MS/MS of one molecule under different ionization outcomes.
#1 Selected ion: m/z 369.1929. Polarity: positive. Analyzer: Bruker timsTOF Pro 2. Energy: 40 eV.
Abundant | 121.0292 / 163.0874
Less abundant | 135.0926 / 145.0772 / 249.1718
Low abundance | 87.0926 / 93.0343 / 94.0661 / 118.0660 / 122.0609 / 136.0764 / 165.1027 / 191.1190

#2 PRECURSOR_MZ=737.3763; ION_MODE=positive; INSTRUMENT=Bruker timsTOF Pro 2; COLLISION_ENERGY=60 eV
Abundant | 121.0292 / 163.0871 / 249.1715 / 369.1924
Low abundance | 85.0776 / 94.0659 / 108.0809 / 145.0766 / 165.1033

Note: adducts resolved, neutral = 368.1856 from 369.1929 as [M+H]+; 368.1845 from 737.3763 as [2M+H]+.
FORMULA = C20H24N4O3
FRAGMENTS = from the [2M+H]+ precursor, 369.1924 C20H25N4O3+, 249.1715 C13H21N4O+, 163.0871 C9H11N2O+, 121.0292 C7H5O2+
SMILES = Cc1ncc(C(=O)N2CCN(C(=O)c3ccc(O)cc3)CC2)c(C(C)C)n1
